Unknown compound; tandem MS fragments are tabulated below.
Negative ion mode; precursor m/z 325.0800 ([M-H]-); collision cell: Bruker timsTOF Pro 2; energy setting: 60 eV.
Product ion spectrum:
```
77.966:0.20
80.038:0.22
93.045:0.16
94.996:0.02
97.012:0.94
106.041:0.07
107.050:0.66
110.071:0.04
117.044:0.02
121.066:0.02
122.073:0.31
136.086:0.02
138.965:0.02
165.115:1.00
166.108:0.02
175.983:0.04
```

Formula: C13H18N4O2S2
Smiles: C1CN(S(=O)(=O)c2ccc(C)s2)CC(c2ncc[nH]2)N1C
